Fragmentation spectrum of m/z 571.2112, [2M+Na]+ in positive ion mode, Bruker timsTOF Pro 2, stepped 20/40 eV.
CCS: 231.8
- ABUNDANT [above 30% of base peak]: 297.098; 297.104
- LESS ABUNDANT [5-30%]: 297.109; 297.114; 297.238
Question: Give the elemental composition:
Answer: C15H15FN2O2
